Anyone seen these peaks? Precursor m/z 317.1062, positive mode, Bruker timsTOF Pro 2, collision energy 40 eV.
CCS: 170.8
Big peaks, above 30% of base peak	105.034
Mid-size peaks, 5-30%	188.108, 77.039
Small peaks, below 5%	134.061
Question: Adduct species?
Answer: [M+H]+
Question: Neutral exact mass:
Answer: 316.0979
Question: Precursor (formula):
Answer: C17H18ClN2O2+
Question: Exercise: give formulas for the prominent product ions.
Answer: 188.108 C12H14NO+, 105.034 C7H5O+, 77.039 C6H5+
Question: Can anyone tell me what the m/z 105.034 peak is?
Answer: C7H5O+
Question: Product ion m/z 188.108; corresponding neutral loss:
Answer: C5H4ClNO
Question: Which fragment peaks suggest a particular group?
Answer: 105.034 = benzoyl; 77.039 = phenyl
Question: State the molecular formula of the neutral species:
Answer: C17H17ClN2O2
Question: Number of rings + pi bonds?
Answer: 10
Question: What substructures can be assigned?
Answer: amide, benzene ring, pyridine, piperidine, aryl chloride
Question: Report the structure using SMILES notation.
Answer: N1(C(=O)c2ccccc2)CCCC(Oc2ccc(Cl)cn2)C1
